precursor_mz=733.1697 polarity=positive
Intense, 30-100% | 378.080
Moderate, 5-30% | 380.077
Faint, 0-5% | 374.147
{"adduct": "[2M+Na]+", "neutral_mass": "355.0899", "formula": "C16H16ClF2N3O2", "instrument": "Bruker timsTOF Pro 2", "collision_energy": "20 eV", "ccs": "260.8"}
